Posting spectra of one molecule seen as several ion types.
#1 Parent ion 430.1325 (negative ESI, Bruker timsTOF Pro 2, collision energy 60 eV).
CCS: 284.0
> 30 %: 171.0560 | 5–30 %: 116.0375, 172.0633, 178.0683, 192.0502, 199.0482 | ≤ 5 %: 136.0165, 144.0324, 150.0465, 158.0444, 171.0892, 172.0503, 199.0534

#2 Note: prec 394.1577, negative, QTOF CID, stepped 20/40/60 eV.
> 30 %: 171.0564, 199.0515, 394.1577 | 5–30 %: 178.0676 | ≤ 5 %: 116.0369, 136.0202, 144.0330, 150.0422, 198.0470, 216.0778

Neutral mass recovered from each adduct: 395.1631 from 430.1325 as [M+Cl]-, 395.1650 from 394.1577 as [M-H]-.
FORMULA	C22H22FN3O3
FRAGMENTS	from the [M-H]- precursor, 199.0515 C11H7N2O2-, 178.0676 C10H9FNO-, 171.0564 C10H7N2O-
NAME	2-{3-[2-(3-fluoro-4-methoxyphenyl)pyrrolidin-1-yl]-3-oxopropyl}-3,4-dihydroquinazolin-4-one
SMILES	COc1ccc(C2CCCN2C(=O)CCc2nc3ccccc3c(=O)[nH]2)cc1F
